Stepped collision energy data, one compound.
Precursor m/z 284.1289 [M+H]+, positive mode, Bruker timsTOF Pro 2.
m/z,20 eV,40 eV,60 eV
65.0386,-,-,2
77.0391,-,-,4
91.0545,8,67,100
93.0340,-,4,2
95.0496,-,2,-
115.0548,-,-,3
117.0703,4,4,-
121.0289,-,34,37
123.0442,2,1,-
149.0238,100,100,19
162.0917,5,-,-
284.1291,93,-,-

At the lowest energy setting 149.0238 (C8H5O3+) is the base peak; at the highest, 91.0545 (C7H7+) is.
Formula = C17H17NO3
Smiles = O1COc2ccc(C(=O)NCCCc3ccccc3)cc21
